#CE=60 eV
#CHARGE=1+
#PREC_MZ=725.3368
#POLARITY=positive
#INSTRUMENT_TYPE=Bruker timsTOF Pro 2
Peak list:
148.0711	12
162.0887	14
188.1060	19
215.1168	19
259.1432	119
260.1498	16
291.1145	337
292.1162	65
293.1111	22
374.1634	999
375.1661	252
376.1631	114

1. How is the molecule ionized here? [2M+Na]+
2. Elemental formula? C16H25N5O2S
3. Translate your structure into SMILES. CC(Sc1nncn1C)C(=O)NC1CCC(C(=O)N2CCCC2)C1
4. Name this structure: 2-[(4-methyl-4H-1,2,4-triazol-3-yl)sulfanyl]-N-[(1S,3R)-3-(pyrrolidine-1-carbonyl)cyclopentyl]propanamide
